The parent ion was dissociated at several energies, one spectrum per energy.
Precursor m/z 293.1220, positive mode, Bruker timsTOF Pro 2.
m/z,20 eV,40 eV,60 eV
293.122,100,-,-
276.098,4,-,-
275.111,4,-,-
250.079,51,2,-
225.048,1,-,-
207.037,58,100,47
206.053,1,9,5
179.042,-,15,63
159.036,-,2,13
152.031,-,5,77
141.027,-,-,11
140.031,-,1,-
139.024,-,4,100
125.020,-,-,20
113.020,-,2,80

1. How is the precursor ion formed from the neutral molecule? [M+H]+
2. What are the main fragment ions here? 250.079 C12H10F2N3O+, 207.037 C10H5F2N2O+, 179.042 C9H5F2N2+, 113.020 C6H3F2+
3. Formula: C14H14F2N4O
4. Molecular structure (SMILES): O=C(c1ccn(-c2c(F)cccc2F)n1)N1CCNCC1
